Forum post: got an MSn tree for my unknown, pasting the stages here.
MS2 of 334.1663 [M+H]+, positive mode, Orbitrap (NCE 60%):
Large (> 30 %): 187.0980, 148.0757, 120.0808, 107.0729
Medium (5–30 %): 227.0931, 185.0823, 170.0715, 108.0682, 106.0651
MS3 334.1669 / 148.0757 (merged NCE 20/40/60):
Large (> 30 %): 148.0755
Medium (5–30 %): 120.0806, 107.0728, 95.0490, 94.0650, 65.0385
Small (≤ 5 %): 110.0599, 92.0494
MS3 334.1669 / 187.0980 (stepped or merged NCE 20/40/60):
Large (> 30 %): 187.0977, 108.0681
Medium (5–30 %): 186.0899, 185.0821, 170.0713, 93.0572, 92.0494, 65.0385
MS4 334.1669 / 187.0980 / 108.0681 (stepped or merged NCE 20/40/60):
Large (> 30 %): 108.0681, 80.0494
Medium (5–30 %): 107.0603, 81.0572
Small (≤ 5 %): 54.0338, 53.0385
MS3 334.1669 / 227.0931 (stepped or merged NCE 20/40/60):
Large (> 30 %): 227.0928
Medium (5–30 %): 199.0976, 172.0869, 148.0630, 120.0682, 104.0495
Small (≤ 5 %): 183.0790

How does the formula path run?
C19H20N5O+, minus C10H10N4 gives C9H10NO+
C19H20N5O+, minus C9H9NO gives C10H11N4+, minus C4H3N2 gives C6H8N2+
C19H20N5O+, minus C7H9N gives C12H11N4O+
Formula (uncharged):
C19H19N5O
Enter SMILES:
Cc1cncc(CCC(=O)Nc2ccc(Nc3ncccn3)cc2)c1
